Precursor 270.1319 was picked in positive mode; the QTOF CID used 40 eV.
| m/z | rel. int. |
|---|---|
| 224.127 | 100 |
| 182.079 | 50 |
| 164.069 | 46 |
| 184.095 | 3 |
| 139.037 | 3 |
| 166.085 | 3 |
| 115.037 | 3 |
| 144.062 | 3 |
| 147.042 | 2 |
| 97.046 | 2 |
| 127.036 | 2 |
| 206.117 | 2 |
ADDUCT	[M+H]+
FORMULA	C11H18F3NO3
SMILES	CC(C)(O)C(=O)N1CCCC(O)(C(F)(F)F)CC1
